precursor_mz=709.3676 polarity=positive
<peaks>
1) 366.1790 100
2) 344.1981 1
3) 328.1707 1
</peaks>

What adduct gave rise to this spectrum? [2M+Na]+
Neutral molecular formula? C19H25N3O3
Which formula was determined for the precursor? C38H50N6NaO6+
Instrument: Bruker timsTOF Pro 2
Energy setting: 20/40/60 eV combined
Collision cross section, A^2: 258.0
